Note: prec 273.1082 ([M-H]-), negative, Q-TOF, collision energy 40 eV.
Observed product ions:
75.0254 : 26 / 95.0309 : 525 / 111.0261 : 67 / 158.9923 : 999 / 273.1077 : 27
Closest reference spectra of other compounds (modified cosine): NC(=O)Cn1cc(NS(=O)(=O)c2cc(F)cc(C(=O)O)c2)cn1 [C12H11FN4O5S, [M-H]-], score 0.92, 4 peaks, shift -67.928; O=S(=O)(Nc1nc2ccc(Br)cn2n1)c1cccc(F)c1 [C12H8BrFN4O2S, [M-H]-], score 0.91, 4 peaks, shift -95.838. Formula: C12H19FN2O2S. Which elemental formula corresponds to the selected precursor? C12H18FN2O2S-. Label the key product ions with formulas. 158.9923 C6H4FO2S-, 95.0309 C6H4F-. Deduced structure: CCC(N)(CC)CNS(=O)(=O)c1cccc(F)c1.
